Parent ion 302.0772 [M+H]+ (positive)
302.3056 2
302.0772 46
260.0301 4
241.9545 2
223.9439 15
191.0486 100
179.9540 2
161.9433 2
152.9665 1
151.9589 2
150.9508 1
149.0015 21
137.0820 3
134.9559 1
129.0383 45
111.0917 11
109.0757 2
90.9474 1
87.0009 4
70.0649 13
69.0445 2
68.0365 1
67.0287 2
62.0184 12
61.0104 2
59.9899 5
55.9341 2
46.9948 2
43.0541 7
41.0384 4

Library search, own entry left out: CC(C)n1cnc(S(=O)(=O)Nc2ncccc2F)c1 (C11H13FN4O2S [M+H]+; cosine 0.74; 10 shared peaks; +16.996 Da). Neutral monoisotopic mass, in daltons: 301.0697. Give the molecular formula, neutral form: C12H13F2N3O2S. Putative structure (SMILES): Fc1cc(NS(=O)(=O)c2cn(C(C)C)cn2)ccc1F. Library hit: N-(3,4-difluorophenyl)-1-(propan-2-yl)-1H-imidazole-4-sulfonamide. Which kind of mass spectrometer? Orbitrap ID-X. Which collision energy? merged NCE 20/30/60.
